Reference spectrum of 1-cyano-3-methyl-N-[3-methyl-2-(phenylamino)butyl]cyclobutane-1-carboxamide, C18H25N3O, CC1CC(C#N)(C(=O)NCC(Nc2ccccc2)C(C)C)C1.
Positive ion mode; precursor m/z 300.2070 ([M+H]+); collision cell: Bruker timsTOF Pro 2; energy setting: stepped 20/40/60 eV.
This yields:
(65.0388, 4) [C5H5+],(67.0544, 20) [C5H7+],(69.0700, 9) [C5H9+],(77.0386, 12) [C6H5+]
(93.0571, 3) [C6H7N+],(94.0653, 79) [C6H8N+],(96.0810, 3) [C6H10N+],(97.0400, 3) [C4H5N2O+]
(106.0654, 9) [C7H8N+],(108.0809, 6) [C7H10N+],(111.0918, 8) [C6H11N2+],(122.0604, 20) [C7H8NO+]
(139.0872, 30) [C7H11N2O+],(151.0873, 85) [C8H11N2O+],(207.1500, 100) [C12H19N2O+],(283.1810, 3) [C18H23N2O+]
(300.2075, 41) [C18H26N3O+]
CCS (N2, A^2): 178.2
